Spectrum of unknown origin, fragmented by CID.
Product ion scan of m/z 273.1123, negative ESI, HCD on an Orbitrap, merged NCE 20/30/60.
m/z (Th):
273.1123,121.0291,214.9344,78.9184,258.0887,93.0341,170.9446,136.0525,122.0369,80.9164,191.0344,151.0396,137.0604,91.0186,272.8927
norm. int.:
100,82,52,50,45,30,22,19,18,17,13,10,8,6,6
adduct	[M-H]-
neutral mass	274.1205
precursor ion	C16H17O4-
fragments	258.0887 C15H14O4-; 137.0604 C8H9O2-; 136.0525 C8H8O2-; 122.0369 C7H6O2-; 121.0291 C7H5O2-; 93.0341 C6H5O-; 91.0186 C6H3O-
neutral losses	CH3 (a methyl radical) to 258.0887
formula	C16H18O4
rdbe	8
class	Stilbenes
np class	Shikimates and Phenylpropanoids; Stilbenoids
groups	phenol, methoxy, benzene ring
smiles	Oc1cc(CCc2cc(O)cc(OC)c2)ccc1OC
name	Gigantol
